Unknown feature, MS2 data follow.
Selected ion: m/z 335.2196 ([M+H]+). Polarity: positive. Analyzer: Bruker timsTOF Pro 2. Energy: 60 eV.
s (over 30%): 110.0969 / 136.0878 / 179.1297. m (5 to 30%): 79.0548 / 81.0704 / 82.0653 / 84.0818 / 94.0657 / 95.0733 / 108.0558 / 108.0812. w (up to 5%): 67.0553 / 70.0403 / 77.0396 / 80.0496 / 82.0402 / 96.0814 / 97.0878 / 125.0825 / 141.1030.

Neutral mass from [M+H]+: 335.2196 - 1.0073 = 334.2123 Da.
23 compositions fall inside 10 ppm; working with C16H26N6O2 (+1.8 ppm; RDBE 7).
MS2 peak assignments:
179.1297 C9H15N4+, loss of C7H12N2O2
136.0878 C7H10N3+, loss of C9H17N3O2
110.0969 C7H12N+, loss of C9H15N5O2
108.0812 C7H10N+, loss of C9H17N5O2
108.0558 C5H6N3+, loss of C11H21N3O2
95.0733 C6H9N+, loss of C10H18N5O2
94.0657 C6H8N+, loss of C10H19N5O2
84.0818 C5H10N+, loss of C11H17N5O2; tetrahydropyridinium (piperidine type)
81.0704 C6H9+, loss of C10H18N6O2
We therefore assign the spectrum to O=C(CN1CCCC(Cn2cncn2)C1)NC1CCCCNC1=O, a compound of formula C16H26N6O2.
